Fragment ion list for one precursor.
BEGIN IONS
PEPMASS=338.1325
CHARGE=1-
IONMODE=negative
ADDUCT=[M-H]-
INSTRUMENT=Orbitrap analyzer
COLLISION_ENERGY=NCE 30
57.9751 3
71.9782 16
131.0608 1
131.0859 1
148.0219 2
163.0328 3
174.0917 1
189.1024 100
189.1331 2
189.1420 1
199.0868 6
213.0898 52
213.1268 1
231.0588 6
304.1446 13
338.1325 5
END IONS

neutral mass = 339.1405
precursor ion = C19H20N3OS-
fragments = 231.0588 C12H11N2OS-, 189.1024 C11H13N2O-, 71.9782 CN2S-
formula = C19H21N3OS
rdbe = 11
groups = amide, benzene ring
name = N-benzyl-2-{[2-(4-methylphenyl)cyclopropyl]carbonyl}hydrazinecarbothioamide
smiles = Cc1ccc(C2CC2C(=O)NNC(=S)NCc2ccccc2)cc1
